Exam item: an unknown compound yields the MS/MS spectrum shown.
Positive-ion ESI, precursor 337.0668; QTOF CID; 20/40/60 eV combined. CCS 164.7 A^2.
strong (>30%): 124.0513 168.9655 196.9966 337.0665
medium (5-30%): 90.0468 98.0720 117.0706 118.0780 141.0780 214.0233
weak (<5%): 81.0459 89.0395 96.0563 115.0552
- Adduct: [M+H]+
- Molecular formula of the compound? C14H17BrN4O
- Best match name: 1-[2-(4-bromophenyl)propyl]-3-(1-methyl-1H-pyrazol-3-yl)urea
- Structure, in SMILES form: CC(CNC(=O)Nc1ccn(C)n1)c1ccc(Br)cc1
